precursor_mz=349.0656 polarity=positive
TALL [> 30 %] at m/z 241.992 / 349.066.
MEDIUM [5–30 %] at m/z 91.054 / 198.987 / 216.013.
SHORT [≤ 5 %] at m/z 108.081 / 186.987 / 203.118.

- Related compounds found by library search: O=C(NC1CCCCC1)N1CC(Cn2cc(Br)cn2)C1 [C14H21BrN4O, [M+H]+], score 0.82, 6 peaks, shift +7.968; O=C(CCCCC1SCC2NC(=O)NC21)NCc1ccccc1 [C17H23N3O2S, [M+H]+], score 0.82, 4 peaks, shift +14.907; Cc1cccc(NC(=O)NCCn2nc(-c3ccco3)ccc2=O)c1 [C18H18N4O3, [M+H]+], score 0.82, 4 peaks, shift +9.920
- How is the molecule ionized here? [M+H]+
- Which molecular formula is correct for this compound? C15H17BrN4O
- Rings/DBs: 9
- Structure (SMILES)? O=C(NCc1ccccc1)N1CC(Cn2cc(Br)cn2)C1
- Instrument: Orbitrap ID-X
- Energy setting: NCE 20
